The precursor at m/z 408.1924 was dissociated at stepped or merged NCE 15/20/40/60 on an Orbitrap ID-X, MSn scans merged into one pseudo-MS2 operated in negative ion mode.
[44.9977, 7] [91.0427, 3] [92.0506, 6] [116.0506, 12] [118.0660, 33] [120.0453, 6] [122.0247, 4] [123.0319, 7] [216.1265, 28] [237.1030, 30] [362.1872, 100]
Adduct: [M+HCOO]-
Candidate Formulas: C19H29ClF3N (+0.4 ppm), C22H25N3O2 (-1.3 ppm), C15H30FN5S2 (+4.2 ppm); 21 CHNOPSFCl formulas within 5 ppm
Formula: C22H25N3O2
Precursor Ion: C23H26N3O4-
Fragments: 362.1872 C22H24N3O2-, 237.1030 C15H13N2O-, 118.0660 C8H8N-
Groups: amide; secondary amine; benzene ring; pyrrolidine
Smiles: O=C(CCC1CCNC1)Nc1ccc(C(=O)N2CCc3ccccc32)cc1
